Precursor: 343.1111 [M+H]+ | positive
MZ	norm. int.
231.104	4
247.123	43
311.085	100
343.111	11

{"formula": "C18H18N2O3S", "fragments": "311.085 C17H15N2O2S+", "smiles": "COCc1ccccc1NS(=O)(=O)c1cccc2cc(C)cnc12", "instrument": "Orbitrap ID-X", "collision_energy": "NCE 15%"}
